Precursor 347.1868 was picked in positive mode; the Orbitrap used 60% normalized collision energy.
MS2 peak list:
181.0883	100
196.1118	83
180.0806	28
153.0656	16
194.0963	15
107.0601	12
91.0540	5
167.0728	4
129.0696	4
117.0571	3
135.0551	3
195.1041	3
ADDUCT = [M+H]+
FORMULA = C21H22N4O
SMILES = Cc1ccc(CC(NC(=O)c2n[nH]c3c2CCC3)c2ccccn2)cc1
